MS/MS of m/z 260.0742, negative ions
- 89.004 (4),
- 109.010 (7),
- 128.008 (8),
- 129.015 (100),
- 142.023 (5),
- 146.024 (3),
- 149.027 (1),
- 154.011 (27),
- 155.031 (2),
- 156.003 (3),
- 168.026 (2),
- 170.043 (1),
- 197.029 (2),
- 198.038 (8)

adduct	[M-H]-
formula	C11H13F2NO4
groups	amide; phenol; alcohol; methoxy; benzene ring; aryl fluoride
smiles	COCC(CO)NC(=O)c1ccc(O)c(F)c1F
name	2,3-difluoro-4-hydroxy-N-(1-hydroxy-3-methoxypropan-2-yl)benzamide
instrument	Bruker timsTOF Pro 2
collision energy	40 eV
ccs	156.1
